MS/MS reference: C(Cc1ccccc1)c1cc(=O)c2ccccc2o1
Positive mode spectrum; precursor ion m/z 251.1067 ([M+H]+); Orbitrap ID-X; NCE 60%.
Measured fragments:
#peak_mz Relative assignment
91.0539 100.0 C7H7+
160.0518 21.1 C10H8O2+
121.0282 14.2
65.0383 3.1
